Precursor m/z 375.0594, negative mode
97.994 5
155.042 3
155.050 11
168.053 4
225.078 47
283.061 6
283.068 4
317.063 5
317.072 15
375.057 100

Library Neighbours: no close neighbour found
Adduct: [M-H]-
Formula: C16H16N4O3S2
Fragments: 97.994 C3H2N2S-
Smiles: Cc1nc2cc(C(=O)Nc3nccs3)ccc2n1C1CCS(=O)(=O)C1
Name: 1-(1,1-dioxo-1lambda6-thiolan-3-yl)-2-methyl-N-(1,3-thiazol-2-yl)-1H-1,3-benzodiazole-5-carboxamide
Instrument: Bruker timsTOF Pro 2
Collision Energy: stepped 20/40/60 eV
Ccs: 199.5
